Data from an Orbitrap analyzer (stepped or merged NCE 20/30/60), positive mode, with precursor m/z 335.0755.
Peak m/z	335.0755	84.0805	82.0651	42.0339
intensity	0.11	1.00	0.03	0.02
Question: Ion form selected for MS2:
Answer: [M+H]+
Question: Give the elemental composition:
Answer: C16H19BrN2O
Question: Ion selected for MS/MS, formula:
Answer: C16H20BrN2O+
Question: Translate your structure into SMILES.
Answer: CC(=O)n1cc(CC2CCCN2C)c2cc(Br)ccc21
